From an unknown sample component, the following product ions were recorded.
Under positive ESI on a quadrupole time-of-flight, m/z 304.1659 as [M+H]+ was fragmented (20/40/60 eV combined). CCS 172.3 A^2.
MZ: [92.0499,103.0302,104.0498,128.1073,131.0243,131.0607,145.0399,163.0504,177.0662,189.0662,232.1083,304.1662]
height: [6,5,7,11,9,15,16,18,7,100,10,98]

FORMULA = C16H21N3O3
NAME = methyl 2-[(2,2-dimethylmorpholin-4-yl)methyl]imidazo[1,2-a]pyridine-8-carboxylate
SMILES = COC(=O)c1cccn2cc(CN3CCOC(C)(C)C3)nc12
